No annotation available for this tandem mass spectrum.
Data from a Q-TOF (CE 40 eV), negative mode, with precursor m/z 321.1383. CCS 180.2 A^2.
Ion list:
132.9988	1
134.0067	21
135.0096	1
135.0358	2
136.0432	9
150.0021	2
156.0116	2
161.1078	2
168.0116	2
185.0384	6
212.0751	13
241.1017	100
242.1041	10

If [M-H]- is correct, the neutral compound is 321.1383 + 1.0073 = 322.1456 Da.
formula_candidates=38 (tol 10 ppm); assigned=C15H22N4O2S; error=-2.4 ppm; rdbe=7
Explained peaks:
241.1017 C11H17N2O2S-, loss of C4H4N2
212.0751 C10H14NO2S-, loss of C5H7N3
185.0384 C7H9N2O2S-, loss of C8H12N2
136.0432 C4H10NO2S-, loss of C11H11N3
134.0067 C7H4NS-, loss of C8H17N3O2
For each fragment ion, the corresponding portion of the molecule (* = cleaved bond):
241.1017 *NCc1ccccc1S(=O)(=O)NC(C)(C)C
212.0751 *c1ccccc1S(=O)(=O)NC(C)(C)C
185.0384 *NCc1ccccc1S(=O)(=O)N*
136.0432 *S(=O)(=O)NC(C)(C)C
Final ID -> CC(C)(C)NS(=O)(=O)c1ccccc1CNCc1cc[nH]n1 | C15H22N4O2S
